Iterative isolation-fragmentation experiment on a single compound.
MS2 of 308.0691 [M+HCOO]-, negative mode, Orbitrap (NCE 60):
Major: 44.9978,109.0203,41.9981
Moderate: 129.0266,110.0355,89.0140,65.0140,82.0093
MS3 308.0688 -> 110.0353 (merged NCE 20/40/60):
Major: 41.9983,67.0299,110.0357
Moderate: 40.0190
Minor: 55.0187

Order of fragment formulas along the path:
C10H12F2N3O6- -(C6H8F2O5)-> C4H4N3O-
Formula	C9H11F2N3O4
Smiles	Nc1ccn(C2OC(CO)C(O)C2(F)F)c(=O)n1
Name	gemcitabine
Main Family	Trichocomaceae
